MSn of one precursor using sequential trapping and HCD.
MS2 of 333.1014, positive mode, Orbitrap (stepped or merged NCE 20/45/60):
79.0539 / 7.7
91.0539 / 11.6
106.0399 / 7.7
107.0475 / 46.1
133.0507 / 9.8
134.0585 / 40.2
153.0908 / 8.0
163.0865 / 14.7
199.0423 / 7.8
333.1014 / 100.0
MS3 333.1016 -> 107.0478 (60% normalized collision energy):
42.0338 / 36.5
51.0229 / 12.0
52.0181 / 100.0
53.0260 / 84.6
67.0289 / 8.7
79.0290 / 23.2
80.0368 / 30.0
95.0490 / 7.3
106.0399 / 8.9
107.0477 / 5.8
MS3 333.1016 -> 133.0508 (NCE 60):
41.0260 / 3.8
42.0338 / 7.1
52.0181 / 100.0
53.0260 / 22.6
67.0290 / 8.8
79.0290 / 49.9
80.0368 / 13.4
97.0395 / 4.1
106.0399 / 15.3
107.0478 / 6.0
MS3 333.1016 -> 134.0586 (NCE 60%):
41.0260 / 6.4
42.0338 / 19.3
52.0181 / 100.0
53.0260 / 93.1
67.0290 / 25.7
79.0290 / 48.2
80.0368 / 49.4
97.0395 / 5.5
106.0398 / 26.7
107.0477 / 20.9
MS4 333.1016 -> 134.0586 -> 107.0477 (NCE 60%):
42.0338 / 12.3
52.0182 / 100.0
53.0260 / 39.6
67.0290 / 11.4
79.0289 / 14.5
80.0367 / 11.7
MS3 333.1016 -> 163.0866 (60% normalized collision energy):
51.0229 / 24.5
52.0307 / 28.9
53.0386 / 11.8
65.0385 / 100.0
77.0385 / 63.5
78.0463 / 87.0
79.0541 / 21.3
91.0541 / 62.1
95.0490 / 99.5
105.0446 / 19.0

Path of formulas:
C15H17N4O3S+ -(C9H12O3S)-> C6H5N4+
C15H17N4O3S+ -(C9H11O3S)-> C6H6N4+ -(CHN)-> C5H5N3+
1. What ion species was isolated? [M+H]+
2. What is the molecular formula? C15H16N4O3S
3. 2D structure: CCOc1ccc(S(=O)(=O)Nc2cnc3ccnn3c2)cc1C
